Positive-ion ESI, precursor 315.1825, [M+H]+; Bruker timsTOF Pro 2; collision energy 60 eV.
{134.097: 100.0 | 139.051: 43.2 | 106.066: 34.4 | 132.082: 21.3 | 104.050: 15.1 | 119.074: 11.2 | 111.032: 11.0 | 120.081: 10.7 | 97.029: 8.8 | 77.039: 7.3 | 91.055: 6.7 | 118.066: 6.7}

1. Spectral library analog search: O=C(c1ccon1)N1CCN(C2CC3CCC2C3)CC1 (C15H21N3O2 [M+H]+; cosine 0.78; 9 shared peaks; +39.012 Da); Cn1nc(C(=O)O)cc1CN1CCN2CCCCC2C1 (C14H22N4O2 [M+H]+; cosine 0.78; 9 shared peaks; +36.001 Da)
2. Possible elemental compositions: C9H24ClFN8O (+2.1 ppm), C17H22N4O2 (+3.0 ppm), C12H23ClN8 (+5.7 ppm), C13H28ClFN2O3 (-6.4 ppm), C22H22N2 (-9.8 ppm); 28 CHNOPSFCl formulas within 10 ppm
3. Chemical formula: C17H22N4O2
4. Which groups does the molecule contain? carboxylic acid, tertiary amine, aniline nitrogen, benzene ring, piperazine, pyrazole
5. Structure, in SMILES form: CC1CN(Cc2cc(C(=O)O)nn2C)CCN1c1ccccc1
